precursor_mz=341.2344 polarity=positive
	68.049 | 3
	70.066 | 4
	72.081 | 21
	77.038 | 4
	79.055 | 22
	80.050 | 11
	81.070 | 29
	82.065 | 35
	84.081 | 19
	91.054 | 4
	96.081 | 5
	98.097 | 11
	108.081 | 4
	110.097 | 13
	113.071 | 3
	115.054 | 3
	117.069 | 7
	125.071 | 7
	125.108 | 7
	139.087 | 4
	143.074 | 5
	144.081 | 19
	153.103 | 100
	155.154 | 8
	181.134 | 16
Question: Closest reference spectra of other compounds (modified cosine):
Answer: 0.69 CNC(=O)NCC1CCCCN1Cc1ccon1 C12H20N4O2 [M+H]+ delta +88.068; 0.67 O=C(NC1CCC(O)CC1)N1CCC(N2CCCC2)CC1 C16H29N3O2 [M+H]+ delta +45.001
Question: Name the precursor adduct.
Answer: [M+H]+
Question: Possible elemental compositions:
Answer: C20H28N4O (+2.4 ppm), C19H33ClN2O (-3.0 ppm), C14H30F2N4O3 (-4.3 ppm), C15H34FN2O3P (-5.8 ppm); 20 CHNOPSFCl formulas within 10 ppm
Question: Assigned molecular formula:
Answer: C20H28N4O
Question: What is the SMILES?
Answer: CCN1CCC2CCC(C1)N2C(=O)NCCc1ccc2[nH]ccc2c1
Question: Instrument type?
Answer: Bruker timsTOF Pro 2
Question: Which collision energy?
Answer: 60 eV
Question: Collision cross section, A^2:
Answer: 173.9
